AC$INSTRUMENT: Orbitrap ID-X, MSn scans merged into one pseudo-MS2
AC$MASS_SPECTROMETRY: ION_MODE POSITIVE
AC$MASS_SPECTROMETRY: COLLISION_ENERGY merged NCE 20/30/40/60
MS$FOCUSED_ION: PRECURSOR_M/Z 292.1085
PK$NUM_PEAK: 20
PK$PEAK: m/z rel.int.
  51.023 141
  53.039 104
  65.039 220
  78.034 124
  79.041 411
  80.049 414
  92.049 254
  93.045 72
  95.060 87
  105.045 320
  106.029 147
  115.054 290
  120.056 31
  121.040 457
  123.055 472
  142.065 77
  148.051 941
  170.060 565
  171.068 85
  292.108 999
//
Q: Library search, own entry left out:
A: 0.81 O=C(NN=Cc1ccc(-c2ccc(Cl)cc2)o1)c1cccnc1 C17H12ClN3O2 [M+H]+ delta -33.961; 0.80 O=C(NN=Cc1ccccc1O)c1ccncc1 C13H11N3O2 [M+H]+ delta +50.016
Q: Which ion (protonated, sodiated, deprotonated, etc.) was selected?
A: [M+H]+
Q: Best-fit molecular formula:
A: C17H13N3O2
Q: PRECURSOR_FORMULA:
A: C17H14N3O2+
Q: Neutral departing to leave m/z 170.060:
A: C6H6N2O
Q: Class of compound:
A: Naphthols and derivatives
Q: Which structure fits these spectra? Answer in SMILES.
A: c12ccccc1ccc(O)c2C=NNC(=O)c1ccncc1
